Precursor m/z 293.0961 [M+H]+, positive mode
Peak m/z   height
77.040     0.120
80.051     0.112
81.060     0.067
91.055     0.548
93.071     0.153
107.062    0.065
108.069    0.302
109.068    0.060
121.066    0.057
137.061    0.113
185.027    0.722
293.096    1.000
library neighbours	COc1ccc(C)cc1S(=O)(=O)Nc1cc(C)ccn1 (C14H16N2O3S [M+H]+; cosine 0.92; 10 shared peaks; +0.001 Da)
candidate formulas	C14H16N2O3S (+2.3 ppm), C11H14F6O2 (-3.3 ppm), C13H21ClO3S (-4.0 ppm); 46 CHNOPSFCl formulas within 10 ppm
formula	C14H16N2O3S
fragments	185.027 C8H9O3S+; 121.066 C8H9O+; 108.069 C6H8N2+; 107.062 C6H7N2+; 93.071 C7H9+; 91.055 C7H7+; 80.051 C5H6N+; 77.040 C6H5+
groups	methoxy, sulfonamide, benzene ring, pyridine
smiles	c1(C)ccc(OC)c(S(=O)(=O)Nc2ncccc2C)c1
instrument	Bruker timsTOF Pro 2
collision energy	20/40/60 eV combined
ccs	163.2
